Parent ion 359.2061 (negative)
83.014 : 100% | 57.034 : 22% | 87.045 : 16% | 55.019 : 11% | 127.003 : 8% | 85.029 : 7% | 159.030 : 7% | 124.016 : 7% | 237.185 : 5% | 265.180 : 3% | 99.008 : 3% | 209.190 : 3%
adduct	[M-H]-
formula	C18H32O7
fragments	159.030 C6H7O5-; 127.003 C5H3O4-; 124.016 C6H4O3-; 87.045 C4H7O2-; 85.029 C4H5O2-; 83.014 C4H3O2-; 57.034 C3H5O-; 55.019 C3H3O-
rdbe	3
groups	carboxylic acid; ester; alcohol; methoxy; long alkyl chain
smiles	CCCCCCCCCCC(C(=O)O)C(O)(CCC(=O)OC)C(=O)O
instrument	Orbitrap ID-X
collision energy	NCE 60%
